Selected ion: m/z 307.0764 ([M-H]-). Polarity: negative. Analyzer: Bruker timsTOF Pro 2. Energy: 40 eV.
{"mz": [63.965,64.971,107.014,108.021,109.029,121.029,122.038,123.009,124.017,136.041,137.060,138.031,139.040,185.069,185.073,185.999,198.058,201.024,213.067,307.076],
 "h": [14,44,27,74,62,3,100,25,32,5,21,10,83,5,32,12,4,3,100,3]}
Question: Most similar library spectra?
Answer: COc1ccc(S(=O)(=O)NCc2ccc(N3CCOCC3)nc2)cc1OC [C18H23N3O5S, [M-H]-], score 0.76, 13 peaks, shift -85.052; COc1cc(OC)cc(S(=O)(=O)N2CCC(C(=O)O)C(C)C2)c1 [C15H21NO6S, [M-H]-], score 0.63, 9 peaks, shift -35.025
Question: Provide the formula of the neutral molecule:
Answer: C14H16N2O4S
Question: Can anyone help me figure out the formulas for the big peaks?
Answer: 185.999 C7H6O4S-; 137.060 C8H9O2-; 122.038 C7H6O2-; 121.029 C7H5O2-; 64.971 HO2S-
Question: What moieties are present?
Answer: methoxy; sulfonamide; benzene ring; pyridine
Question: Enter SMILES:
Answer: COc1cc(S(=O)(=O)NCc2ccncc2)ccc1OC
